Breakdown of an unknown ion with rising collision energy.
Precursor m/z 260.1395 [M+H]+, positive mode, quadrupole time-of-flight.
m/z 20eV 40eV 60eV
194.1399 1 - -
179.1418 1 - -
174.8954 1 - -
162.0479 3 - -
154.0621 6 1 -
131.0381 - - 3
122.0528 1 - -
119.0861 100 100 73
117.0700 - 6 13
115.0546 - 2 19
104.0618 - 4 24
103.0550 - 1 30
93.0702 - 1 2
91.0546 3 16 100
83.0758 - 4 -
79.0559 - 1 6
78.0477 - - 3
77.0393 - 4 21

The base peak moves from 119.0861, C9H11+, at the lowest energy to 91.0546, C7H7+, at the highest.
1. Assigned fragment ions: 119.0861 C9H11+, 117.0700 C9H9+, 115.0546 C9H7+, 104.0618 C8H8+, 103.0550 C8H7+, 91.0546 C7H7+, 77.0393 C6H5+
2. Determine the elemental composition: C14H17N3O2
3. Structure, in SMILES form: n1oc(C(=O)N(C)Cc2c(C)cccc2C)nc1C
